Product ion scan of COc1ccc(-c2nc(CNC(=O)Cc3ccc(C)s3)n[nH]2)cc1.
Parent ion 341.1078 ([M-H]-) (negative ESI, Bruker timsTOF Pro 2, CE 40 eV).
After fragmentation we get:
Big peaks, > 30 %:
188.0704
Mid-size peaks, 5–30 %:
118.0301 / 203.0943
Small peaks, ≤ 5 %:
130.0303 / 172.0528
CCS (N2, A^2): 192.9
